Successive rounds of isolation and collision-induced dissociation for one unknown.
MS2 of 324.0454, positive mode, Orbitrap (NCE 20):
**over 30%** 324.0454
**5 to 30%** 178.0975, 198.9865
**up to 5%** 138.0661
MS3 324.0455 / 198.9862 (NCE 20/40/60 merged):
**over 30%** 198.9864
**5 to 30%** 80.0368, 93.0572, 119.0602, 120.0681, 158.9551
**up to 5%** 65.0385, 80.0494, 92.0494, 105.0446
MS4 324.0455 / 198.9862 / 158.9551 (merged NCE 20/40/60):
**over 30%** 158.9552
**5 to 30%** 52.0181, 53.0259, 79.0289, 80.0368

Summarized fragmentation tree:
C12H15BrN5O+, minus C5H7N3O gives C7H8BrN2+, minus C3H4 gives C4H4BrN2+
Q: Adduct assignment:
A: [M+H]+
Q: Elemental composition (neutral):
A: C12H14BrN5O
Q: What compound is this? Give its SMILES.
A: COc1cc(N2CC(Cn3cc(Br)cn3)C2)ncn1
